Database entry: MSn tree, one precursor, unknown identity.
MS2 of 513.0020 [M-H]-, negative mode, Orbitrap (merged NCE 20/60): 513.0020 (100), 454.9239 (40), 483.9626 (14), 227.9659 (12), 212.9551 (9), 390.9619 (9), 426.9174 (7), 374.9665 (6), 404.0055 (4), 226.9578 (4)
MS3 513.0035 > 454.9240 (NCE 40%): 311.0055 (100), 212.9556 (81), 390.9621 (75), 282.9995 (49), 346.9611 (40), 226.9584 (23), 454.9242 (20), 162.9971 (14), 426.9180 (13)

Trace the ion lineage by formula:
C18H17N4O6S4- -(C4H10)-> C14H7N4O6S4-
So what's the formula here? C18H18N4O6S4. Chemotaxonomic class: Organoheterocyclic compounds > Benzothiazoles. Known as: ABTS. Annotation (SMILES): CCn1c(=NN=c2sc3cc(S(=O)(=O)O)ccc3n2CC)sc2cc(S(=O)(=O)O)ccc21.
